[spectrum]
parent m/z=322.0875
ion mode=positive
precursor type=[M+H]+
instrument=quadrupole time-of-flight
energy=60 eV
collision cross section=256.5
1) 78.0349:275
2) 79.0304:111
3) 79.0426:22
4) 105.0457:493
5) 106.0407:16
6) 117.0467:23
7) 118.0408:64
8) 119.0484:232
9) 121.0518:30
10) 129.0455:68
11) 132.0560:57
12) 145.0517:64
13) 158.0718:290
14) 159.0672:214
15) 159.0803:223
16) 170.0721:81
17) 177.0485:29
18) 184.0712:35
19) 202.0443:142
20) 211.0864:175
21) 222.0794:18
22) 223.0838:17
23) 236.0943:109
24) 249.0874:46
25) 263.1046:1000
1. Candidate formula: C15H11N7S
2. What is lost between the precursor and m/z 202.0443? C5H4N4
3. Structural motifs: pyridine, pyrimidine
4. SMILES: Cc1cc(Sc2nc3ncccn3n2)nc(-c2ccccn2)n1
